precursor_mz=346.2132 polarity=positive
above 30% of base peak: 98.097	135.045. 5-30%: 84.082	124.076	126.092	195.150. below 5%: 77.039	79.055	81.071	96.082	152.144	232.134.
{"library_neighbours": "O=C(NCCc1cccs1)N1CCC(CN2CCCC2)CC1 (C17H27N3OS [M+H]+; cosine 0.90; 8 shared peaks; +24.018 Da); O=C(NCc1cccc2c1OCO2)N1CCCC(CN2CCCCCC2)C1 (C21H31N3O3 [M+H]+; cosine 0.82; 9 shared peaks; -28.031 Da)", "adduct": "[M+H]+", "candidate_formulas": "C11H29ClFN7O2 (+1.1 ppm), C19H27N3O3 (+2.0 ppm), C17H32NO4P (-2.8 ppm), C16H31ClF3NO (+3.8 ppm), C14H28ClN7O (+4.5 ppm); 27 CHNOPSFCl formulas within 10 ppm", "formula": "C19H27N3O3", "smiles": "O=C(NCc1cccc2c1OCO2)N1CCC(CN2CCCC2)CC1", "instrument": "Bruker timsTOF Pro 2", "collision_energy": "40 eV", "ccs": "174.6"}
